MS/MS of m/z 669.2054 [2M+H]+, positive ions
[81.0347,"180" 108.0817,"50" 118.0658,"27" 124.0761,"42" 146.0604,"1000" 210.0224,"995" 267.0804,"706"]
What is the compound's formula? C16H18N2O4S. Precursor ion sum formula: C32H37N4O8S2+. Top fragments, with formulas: 210.0224 C9H8NO3S+, 146.0604 C9H8NO+, 124.0761 C7H10NO+, 108.0817 C7H10N+, 81.0347 C5H5O+. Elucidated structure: CCN(Cc1ccoc1)S(=O)(=O)c1ccc2c(c1)C(=O)NCC2. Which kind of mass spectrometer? Bruker timsTOF Pro 2. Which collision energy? 60 eV. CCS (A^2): 241.5.
